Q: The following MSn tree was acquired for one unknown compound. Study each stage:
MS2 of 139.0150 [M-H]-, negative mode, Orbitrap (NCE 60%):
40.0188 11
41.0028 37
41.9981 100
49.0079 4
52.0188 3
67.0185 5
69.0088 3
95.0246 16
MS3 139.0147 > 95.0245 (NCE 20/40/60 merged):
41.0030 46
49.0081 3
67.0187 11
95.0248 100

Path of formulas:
C5H3N2O3- -(CO2)-> C4H3N2O-
Question: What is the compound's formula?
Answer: C5H4N2O3
Question: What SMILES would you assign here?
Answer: c1cc(C(=O)O)n[nH]c1=O
